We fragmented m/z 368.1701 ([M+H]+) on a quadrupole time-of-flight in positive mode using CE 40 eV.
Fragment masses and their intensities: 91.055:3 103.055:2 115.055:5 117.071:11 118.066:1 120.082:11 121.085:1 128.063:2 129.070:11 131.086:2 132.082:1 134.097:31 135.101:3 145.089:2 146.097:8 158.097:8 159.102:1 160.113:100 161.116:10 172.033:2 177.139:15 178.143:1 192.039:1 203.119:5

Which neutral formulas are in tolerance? C12H26N5O6P (+2.1 ppm), C17H20F3N5O (+2.3 ppm), C9H24F3N7O3S (+4.0 ppm), C12H26F4N3O3P (-5.4 ppm); 57 CHNOPSFCl formulas within 10 ppm. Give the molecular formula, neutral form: C17H20F3N5O. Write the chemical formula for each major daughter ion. 203.119 C12H15N2O+, 177.139 C11H17N2+, 146.097 C10H12N+, 129.070 C10H9+, 115.055 C9H7+. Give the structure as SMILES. FC(F)(F)c1nn(C)cc1NC(=O)NC1CCN(C)C1c1ccccc1.
